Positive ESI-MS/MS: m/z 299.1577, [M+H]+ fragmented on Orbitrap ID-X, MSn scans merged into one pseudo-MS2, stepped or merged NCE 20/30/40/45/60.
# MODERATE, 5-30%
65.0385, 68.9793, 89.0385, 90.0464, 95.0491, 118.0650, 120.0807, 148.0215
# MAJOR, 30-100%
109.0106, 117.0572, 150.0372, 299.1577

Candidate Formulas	C12H21F3N2O3 (0.0 ppm), C18H22N2S (+0.2 ppm), C17H24ClFO (+1.5 ppm), C14H25ClF2O2 (-2.3 ppm), C15H20F2N2O2 (+3.8 ppm); 12 CHNOPSFCl formulas within 5 ppm
Formula	C18H22N2S
Precursor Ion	C18H23N2S+
Fragments	150.0372 C8H8NS+; 120.0807 C8H10N+; 117.0572 C8H7N+; 109.0106 C6H5S+; 89.0385 C7H5+
Name	Vortioxetine
Smiles	Cc1ccc(Sc2ccccc2N2CCNCC2)c(C)c1
